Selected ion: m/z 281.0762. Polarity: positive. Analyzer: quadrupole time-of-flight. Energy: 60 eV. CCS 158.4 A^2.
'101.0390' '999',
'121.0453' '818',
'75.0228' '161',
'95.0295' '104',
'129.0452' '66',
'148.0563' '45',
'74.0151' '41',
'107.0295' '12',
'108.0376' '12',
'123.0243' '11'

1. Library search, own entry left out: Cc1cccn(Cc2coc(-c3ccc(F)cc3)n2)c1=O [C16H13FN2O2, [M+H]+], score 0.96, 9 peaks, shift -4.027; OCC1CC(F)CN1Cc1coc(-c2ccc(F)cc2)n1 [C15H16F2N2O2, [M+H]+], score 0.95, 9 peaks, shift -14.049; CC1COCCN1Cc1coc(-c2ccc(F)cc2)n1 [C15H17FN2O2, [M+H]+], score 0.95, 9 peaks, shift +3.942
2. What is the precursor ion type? [M+H]+
3. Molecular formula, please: C13H13FN2O2S
4. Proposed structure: CC(SCc1coc(-c2ccc(F)cc2)n1)C(N)=O
5. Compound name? 2-({[2-(4-fluorophenyl)-1,3-oxazol-4-yl]methyl}sulfanyl)propanamide
